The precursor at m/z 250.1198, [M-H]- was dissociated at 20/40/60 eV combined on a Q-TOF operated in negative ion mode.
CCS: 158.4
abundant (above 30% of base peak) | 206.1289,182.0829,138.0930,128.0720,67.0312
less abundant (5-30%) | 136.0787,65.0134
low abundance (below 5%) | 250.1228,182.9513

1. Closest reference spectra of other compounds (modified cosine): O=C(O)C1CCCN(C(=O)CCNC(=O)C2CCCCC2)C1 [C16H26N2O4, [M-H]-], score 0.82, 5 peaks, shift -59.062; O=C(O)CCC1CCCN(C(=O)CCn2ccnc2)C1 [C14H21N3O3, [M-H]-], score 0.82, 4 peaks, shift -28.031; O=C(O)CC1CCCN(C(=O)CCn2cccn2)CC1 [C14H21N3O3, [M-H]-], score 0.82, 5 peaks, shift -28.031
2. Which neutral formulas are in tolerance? C12H17N3O3 (+0.3 ppm), C10H19F2N3S (+1.2 ppm), C7H18ClN7O (+3.7 ppm), C10H22NO4P (-6.2 ppm), C11H22ClNO3 (-6.9 ppm); 8 CHNOPSFCl formulas within 10 ppm
3. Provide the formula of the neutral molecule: C12H17N3O3
4. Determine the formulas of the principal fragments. 206.1289 C11H16N3O-, 182.0829 C9H12NO3-, 138.0930 C8H12NO-, 128.0720 C6H10NO2-, 67.0312 C3H3N2-
5. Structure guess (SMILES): O=C(O)CC1CCCN1C(=O)CCn1cccn1
